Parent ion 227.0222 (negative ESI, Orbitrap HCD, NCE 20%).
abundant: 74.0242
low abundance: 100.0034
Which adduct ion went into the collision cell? [M-H]-
What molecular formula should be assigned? C9H9ClN2O3
List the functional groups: carboxylic acid; urea; benzene ring; aryl chloride
Identify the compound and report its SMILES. O=C(O)CNC(=O)Nc1cccc(Cl)c1
